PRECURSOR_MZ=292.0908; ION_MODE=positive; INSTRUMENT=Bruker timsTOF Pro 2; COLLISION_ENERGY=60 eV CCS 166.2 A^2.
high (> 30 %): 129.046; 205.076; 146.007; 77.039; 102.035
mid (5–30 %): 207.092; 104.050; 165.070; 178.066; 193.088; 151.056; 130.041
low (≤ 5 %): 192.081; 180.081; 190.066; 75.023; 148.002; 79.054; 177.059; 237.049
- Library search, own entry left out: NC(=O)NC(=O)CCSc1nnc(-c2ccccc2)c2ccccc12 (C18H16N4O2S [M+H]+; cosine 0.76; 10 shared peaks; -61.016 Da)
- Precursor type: [M+H]+
- neutral_monoisotopic_mass: 291.0830
- Formula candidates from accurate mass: C17H13N3S (+1.7 ppm), C6H13ClF3N7O (+4.5 ppm), C19H14ClN (+7.0 ppm), C9H12ClF2N7 (+8.4 ppm); 37 CHNOPSFCl formulas within 10 ppm
- Which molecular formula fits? C17H13N3S
- Rings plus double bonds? 13
- Molecular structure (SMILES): N#CCCSc1nnc(-c2ccccc2)c2ccccc12
- Compound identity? 3-[(4-phenylphthalazin-1-yl)sulfanyl]propanenitrile
